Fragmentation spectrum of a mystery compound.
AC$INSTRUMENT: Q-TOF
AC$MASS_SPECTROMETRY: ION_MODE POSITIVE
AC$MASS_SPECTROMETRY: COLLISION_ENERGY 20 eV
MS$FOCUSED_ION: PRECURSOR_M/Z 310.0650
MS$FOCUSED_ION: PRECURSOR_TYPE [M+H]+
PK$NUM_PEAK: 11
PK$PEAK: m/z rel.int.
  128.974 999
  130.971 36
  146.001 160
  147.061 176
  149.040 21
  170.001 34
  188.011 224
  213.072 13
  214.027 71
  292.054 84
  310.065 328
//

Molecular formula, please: C15H13ClFNO3
Propose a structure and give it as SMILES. O=C(c1ccoc1Cl)N1CC(O)CC1c1ccc(F)cc1
